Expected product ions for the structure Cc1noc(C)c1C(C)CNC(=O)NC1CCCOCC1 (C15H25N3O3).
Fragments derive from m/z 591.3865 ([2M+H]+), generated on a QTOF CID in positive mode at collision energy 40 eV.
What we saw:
m/z:81.071 | relInt:7 | label:C6H9+
m/z:99.081 | relInt:16 | label:C6H11O+
m/z:116.107 | relInt:100 | label:C6H14NO+
m/z:138.093 | relInt:4 | label:C8H12NO+
m/z:155.116 | relInt:27 | label:C8H15N2O+
m/z:296.196 | relInt:64 | label:C15H26N3O3+
CCS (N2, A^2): 237.8
